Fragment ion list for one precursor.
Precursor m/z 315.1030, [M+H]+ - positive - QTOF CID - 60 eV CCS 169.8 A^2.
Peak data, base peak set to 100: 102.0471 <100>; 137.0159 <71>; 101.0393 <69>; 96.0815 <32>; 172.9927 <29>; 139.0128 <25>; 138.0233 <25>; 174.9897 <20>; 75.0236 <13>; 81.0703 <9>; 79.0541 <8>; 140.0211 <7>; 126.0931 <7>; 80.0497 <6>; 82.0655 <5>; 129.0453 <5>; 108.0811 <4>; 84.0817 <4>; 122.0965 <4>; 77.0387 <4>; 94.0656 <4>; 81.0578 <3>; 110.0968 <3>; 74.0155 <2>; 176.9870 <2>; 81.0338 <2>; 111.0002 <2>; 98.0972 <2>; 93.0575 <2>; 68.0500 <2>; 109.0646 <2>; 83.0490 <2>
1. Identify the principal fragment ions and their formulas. 172.9927 C8H7Cl2+, 138.0233 C8H7Cl+, 137.0159 C8H6Cl+, 102.0471 C8H6+, 101.0393 C8H5+, 96.0815 C6H10N+, 81.0703 C6H9+, 75.0236 C6H3+
2. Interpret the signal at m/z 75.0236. C6H3+
3. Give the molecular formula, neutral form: C15H20Cl2N2O
4. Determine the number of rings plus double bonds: 6
5. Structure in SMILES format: NC(=O)CC1CCCN(CCc2cc(Cl)cc(Cl)c2)C1
